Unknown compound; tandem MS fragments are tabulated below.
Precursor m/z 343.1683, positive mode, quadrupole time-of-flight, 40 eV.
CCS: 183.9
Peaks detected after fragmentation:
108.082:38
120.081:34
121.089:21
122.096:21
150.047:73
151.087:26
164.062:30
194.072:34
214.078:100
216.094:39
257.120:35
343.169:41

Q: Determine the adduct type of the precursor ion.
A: [M+H]+
Q: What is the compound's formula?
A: C17H19FN6O
Q: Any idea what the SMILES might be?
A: Cc1noc(C23CCN(C)CC2CN(c2ncc(C#N)cc2F)C3)n1
